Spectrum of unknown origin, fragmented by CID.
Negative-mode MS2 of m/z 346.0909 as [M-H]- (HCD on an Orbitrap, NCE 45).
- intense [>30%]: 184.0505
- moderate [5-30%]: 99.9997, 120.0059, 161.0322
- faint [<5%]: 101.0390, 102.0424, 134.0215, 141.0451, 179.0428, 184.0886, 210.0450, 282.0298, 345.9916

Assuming [M-H]-, what neutral mass results? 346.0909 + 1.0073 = 347.0982 Da.
At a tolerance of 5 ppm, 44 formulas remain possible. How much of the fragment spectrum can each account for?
C8H16F3N7O3S -1.6 ppm, 96%
C9H17F3N5O4P +3.3 ppm, 96%
C16H12F3N5O -3.5 ppm, 96%
Rather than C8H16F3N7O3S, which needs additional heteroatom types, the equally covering C16H12F3N5O is selected (-3.5 ppm, RDBE 12).
Fragments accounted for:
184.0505 C10H6N3O-, loss of C6H5F3N2
161.0322 C6H4F3N2-, loss of C10H7N3O
Likely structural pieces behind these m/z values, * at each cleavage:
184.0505 *C(=O)Nc1cccc(-c2ccn[nH]2)c1
161.0322 *c1cc(C(F)(F)F)nc(C)n1
Final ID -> Cc1nc(C(=O)Nc2cccc(-c3ccn[nH]3)c2)cc(C(F)(F)F)n1 | C16H12F3N5O
